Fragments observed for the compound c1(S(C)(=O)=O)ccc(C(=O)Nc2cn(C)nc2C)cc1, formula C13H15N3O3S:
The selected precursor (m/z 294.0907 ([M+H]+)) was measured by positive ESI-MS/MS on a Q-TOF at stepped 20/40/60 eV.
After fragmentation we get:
m/z 76.0304 [0.077] = C6H4+ / 92.0258 [0.031] = C4H2N3+ / 93.0337 [0.115] / 95.0603 [0.040] = C5H7N2+ / 104.0259 [0.210] = C5H2N3+ / 111.0792 [0.041] / 121.0288 [0.424] / 183.0115 [0.297] = C8H7O3S+ / 197.0945 [0.058] / 215.1054 [0.188] = C12H13N3O+ / 276.0803 [0.062] = C13H14N3O2S+ / 294.0912 [1.000] = C13H16N3O3S+.
CCS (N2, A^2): 178.8
